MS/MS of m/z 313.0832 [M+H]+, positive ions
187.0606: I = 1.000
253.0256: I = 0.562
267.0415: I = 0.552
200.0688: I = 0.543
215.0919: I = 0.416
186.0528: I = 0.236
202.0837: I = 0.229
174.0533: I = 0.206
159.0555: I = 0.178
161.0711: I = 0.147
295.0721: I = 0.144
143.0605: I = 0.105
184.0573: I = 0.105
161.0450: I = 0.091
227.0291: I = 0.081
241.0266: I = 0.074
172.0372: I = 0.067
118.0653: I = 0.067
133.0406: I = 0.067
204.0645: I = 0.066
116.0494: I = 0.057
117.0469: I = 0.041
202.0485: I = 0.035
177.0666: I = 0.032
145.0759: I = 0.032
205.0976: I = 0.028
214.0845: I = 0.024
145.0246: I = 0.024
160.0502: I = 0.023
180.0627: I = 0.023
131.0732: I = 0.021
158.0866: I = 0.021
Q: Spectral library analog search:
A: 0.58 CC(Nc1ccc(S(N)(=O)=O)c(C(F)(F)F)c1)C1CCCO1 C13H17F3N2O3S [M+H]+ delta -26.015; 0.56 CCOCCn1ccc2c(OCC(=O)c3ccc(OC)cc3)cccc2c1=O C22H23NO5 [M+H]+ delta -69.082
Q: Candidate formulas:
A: C11H15F3N2O3S (+1.2 ppm), C9H17F5N2S2 (+1.9 ppm), C9H12F4N6S (-6.7 ppm), C12H22FO2PS2 (-7.6 ppm), C19H14F2S (-8.0 ppm); 71 CHNOPSFCl formulas within 10 ppm
Q: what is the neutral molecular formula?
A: C11H15F3N2O3S
Q: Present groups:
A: alcohol, aniline nitrogen, sulfonamide, benzene ring, trifluoromethyl
Q: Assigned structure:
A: CCN(CCO)c1ccc(S(N)(=O)=O)c(C(F)(F)F)c1
Q: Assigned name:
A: 4-[ethyl(2-hydroxyethyl)amino]-2-(trifluoromethyl)benzene-1-sulfonamide
Q: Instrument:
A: Bruker timsTOF Pro 2
Q: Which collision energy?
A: 40 eV
Q: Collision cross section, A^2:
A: 167.9
